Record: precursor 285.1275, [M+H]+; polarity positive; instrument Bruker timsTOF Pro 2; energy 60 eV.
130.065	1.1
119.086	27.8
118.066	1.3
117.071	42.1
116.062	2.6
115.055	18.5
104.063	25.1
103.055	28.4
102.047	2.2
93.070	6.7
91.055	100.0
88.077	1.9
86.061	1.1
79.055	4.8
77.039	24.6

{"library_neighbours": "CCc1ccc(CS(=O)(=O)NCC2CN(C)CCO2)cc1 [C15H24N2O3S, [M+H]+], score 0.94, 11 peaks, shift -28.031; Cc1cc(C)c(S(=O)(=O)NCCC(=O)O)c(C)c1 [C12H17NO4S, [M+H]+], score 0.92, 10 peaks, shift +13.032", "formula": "C13H20N2O3S", "diagnostic_ions": "91.055 = benzyl/tropylium, 77.039 = phenyl", "smiles": "Cc1ccccc1CCNS(=O)(=O)N1CCOCC1"}
